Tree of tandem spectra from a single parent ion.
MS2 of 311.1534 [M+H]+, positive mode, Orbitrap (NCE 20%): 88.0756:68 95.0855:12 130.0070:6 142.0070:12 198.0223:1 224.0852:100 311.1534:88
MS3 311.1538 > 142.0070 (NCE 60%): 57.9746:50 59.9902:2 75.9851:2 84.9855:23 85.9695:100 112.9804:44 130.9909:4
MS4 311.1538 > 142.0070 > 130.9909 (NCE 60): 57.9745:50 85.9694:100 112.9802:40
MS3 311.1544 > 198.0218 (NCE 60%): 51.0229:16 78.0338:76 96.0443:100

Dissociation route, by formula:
C14H23N4O2S+ -(C10H19NO)-> C4H4N3OS+
FORMULA: C14H22N4O2S
SMILES: O=C(NCC1(N2CCOCC2)CCCCC1)c1cnsn1
